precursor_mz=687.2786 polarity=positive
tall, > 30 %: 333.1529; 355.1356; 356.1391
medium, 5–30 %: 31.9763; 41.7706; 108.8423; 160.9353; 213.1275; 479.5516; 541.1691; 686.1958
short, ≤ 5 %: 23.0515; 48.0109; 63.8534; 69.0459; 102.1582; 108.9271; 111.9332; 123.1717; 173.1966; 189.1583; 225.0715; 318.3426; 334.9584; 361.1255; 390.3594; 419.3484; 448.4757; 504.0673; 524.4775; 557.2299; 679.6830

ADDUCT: [2M+Na]+
NEUTRAL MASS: 332.1449
FORMULA: C17H18F2N4O
PRECURSOR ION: C34H36F4N8NaO2+
SMILES: Nc1nccnc1C(=O)NCC1(c2c(F)cccc2F)CCCC1
NAME: 3-amino-N-{[1-(2,6-difluorophenyl)cyclopentyl]methyl}pyrazine-2-carboxamide
INSTRUMENT: Bruker timsTOF Pro 2
COLLISION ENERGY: 20 eV
CCS: 264.2
